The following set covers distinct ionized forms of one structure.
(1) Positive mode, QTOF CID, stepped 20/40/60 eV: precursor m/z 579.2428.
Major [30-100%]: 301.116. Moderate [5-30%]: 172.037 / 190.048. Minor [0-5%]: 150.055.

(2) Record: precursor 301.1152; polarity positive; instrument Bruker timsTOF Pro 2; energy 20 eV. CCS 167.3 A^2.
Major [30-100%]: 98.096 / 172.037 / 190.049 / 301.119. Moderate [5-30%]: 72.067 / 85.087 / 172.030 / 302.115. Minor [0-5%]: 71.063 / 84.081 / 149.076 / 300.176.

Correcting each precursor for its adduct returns 278.1268 from 579.2428 as [2M+Na]+, 278.1260 from 301.1152 as [M+Na]+.
- Assigned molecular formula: C14H18N2O4
- Note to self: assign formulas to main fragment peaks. from the [M+Na]+ precursor, 190.049 C10H8NO3+; 172.037 C8H7NNaO2+; 98.096 C6H12N+; 84.081 C5H10N+
- Candidate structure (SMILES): c1c(C)ccn(CC(=O)NC(CC2CC2)C(=O)O)c1=O
- What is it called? 3-cyclopropyl-2-[2-(4-methyl-2-oxo-1,2-dihydropyridin-1-yl)acetamido]propanoic acid
